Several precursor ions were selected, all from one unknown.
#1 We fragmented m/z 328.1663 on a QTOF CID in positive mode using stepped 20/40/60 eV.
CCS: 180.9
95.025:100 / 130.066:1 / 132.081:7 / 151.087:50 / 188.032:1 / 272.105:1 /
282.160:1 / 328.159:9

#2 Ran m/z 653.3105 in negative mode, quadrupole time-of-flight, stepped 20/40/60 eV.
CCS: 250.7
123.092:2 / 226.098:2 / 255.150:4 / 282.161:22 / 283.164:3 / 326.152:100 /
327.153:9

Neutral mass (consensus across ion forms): 327.1590 from 328.1663 as [M+H]+; 327.1589 from 653.3105 as [2M-H]-
- Which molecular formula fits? C18H21N3O3
- What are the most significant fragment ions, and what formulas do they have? from the [M+H]+ precursor, 151.087 C8H11N2O+; 132.081 C9H10N+; 95.025 C4H3N2O+
- Annotated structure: CC(C)(C)n1cc(C(=O)N2Cc3ccccc3CC2C(=O)O)cn1
